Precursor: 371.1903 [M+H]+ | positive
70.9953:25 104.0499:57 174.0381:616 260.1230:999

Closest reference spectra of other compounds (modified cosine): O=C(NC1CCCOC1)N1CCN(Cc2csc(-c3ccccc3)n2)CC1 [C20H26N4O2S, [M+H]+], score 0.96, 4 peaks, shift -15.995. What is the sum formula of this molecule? C20H26N4OS. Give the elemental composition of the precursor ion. C20H27N4OS+. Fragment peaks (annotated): 260.1230 C14H18N3S+, 174.0381 C10H8NS+. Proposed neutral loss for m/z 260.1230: C6H9NO. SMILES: O=C(NC1CCCC1)N1CCN(Cc2csc(-c3ccccc3)n2)CC1. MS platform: Bruker timsTOF Pro 2. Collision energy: 20/40/60 eV combined. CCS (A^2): 194.7.
